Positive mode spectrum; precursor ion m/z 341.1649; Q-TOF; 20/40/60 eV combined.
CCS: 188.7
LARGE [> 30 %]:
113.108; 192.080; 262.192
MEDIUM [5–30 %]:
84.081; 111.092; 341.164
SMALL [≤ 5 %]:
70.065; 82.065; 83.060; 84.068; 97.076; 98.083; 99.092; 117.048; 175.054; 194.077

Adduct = [M+H]+
Neutral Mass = 340.1569
Fragments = 262.192 C15H24N3O+, 192.080 C6H14N3O2S+, 113.108 C6H13N2+, 111.092 C6H11N2+, 84.081 C5H10N+
Formula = C15H24N4O3S
Smiles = Cc1ccc(NC(=O)C(C)N2CCN(S(N)(=O)=O)CC2)cc1C
Name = N-(3,4-dimethylphenyl)-2-(4-sulfamoylpiperazin-1-yl)propanamide
